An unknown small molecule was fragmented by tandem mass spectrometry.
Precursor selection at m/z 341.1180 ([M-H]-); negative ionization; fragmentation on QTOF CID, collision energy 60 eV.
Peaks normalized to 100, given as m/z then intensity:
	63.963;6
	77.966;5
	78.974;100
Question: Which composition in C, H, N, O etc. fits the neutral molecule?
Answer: C15H22N2O5S
Question: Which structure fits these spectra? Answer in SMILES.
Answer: COCC1CN(C(=O)c2cccc(CS(N)(=O)=O)c2)CC(C)O1
